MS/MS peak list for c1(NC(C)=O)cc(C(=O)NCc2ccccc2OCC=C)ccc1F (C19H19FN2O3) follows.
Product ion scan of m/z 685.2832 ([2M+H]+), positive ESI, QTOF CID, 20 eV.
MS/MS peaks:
343.1453 999 C19H20FN2O3+
147.0815 88
119.0872 43
119.0838 22 C9H11+
Ion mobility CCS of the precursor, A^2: 249.4
